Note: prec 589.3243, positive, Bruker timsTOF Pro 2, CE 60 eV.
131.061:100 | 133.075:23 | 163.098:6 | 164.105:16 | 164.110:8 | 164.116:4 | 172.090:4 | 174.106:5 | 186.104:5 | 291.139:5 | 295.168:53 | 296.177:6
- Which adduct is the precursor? [2M+H]+
- Molecular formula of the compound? C16H18N6
- Identify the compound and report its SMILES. c1ccn2cc(CN3CCn4c(nnc4C4CC4)C3)nc2c1
